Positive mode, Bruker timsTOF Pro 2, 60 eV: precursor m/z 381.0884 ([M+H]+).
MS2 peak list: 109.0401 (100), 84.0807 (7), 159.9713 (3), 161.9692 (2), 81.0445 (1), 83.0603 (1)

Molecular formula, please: C17H18Cl2N4O2
Structure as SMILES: Cn1nccc1C(=O)N1CCCCC1C(=O)Nc1ccc(Cl)cc1Cl
